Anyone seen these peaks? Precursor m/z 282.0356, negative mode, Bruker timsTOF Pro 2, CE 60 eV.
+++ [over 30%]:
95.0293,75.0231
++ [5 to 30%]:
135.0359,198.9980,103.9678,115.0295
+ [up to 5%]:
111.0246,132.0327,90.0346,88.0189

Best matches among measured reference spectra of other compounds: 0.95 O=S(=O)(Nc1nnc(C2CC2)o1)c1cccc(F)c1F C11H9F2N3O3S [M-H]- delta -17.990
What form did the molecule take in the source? [M-H]-
Candidate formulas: C11H10FN3O3S (+0.7 ppm), C14H9N3O2S (+4.7 ppm), C5H13Cl2F2N5O2 (+5.1 ppm); 47 CHNOPSFCl formulas within 10 ppm
Determine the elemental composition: C11H10FN3O3S
Which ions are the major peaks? 75.0231 C6H3-
Structure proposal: O=S(=O)(Nc1nnc(C2CC2)o1)c1ccccc1F
Q: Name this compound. N-(5-cyclopropyl-1,3,4-oxadiazol-2-yl)-2-fluorobenzene-1-sulfonamide
